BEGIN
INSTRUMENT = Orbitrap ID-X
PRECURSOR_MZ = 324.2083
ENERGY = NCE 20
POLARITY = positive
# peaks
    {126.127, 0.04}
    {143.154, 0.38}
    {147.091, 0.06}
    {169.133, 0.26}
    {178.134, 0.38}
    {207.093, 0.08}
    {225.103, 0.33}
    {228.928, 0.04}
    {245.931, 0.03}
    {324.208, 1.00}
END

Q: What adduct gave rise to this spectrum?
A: [M+H]+
Q: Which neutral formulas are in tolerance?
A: C17H26FN3O2 (+0.4 ppm), C18H30NO2P (-1.2 ppm), C12H27ClFN7 (+3.0 ppm), C14H27F2N3O3 (-3.2 ppm), C20H25N3O (+3.9 ppm); 8 CHNOPSFCl formulas within 5 ppm
Q: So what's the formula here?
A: C17H26FN3O2
Q: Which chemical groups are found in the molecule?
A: alcohol; tertiary amine; urea; benzene ring; aryl fluoride
Q: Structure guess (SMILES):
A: CN(CCNC(=O)NCC(O)c1cccc(F)c1)C1CCCC1
